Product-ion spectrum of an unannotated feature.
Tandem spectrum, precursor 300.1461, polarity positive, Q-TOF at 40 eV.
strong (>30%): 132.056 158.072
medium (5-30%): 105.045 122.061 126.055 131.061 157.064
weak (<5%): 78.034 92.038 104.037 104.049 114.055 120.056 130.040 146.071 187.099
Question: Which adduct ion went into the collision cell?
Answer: [M+H]+
Question: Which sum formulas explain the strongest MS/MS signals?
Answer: 158.072 C9H8N3+; 132.056 C7H6N3+; 131.061 C8H7N2+; 126.055 C6H8NO2+; 105.045 C6H5N2+
Question: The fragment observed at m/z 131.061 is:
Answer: C8H7N2+
Question: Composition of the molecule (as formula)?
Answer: C15H17N5O2
Question: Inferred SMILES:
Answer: CNC(=O)C1CC(=O)N(C2CN(c3ccncc3C#N)C2)C1
